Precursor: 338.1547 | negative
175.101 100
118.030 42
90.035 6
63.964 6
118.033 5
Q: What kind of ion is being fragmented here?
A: [M-H]-
Q: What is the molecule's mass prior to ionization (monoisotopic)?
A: 339.1617
Q: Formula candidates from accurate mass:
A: C16H25N3O3S (+0.9 ppm), C9H25N9OS2 (-1.1 ppm), C14H27F2N3S2 (+1.6 ppm), C16H23ClFN5 (-1.8 ppm), C15H30ClNO3S (-4.5 ppm); 40 CHNOPSFCl formulas within 10 ppm
Q: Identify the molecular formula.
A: C16H25N3O3S
Q: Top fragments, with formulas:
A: 175.101 C11H13NO-; 118.033 C4H8NOS-; 118.030 C7H4NO-; 90.035 C6H4N-; 63.964 O2S-
Q: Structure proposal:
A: CN1CCN(S(=O)(=O)c2cccc(NC(=O)C(C)(C)C)c2)CC1
Q: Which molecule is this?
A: 2,2-dimethyl-N-{3-[(4-methylpiperazin-1-yl)sulfonyl]phenyl}propanamide
Q: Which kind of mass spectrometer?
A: Bruker timsTOF Pro 2
Q: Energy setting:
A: 60 eV
Q: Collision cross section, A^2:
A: 181.7
